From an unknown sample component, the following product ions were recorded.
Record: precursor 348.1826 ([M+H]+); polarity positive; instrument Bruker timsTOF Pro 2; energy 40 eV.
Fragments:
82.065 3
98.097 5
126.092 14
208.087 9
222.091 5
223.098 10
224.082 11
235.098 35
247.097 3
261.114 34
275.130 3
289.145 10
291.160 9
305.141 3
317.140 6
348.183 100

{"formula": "C20H21N5O", "smiles": "CNC(=O)C1CCCN(c2cc(C)c(C#N)c3nc4ccccc4n23)C1"}
